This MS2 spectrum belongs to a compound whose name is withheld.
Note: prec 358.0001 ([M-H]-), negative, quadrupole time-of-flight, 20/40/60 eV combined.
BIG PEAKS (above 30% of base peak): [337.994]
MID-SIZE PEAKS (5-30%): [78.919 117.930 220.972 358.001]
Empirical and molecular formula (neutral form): C16H11BrFN3O. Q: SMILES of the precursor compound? O=C(Nc1ccccc1F)c1[nH]nc(-c2ccccc2)c1Br.
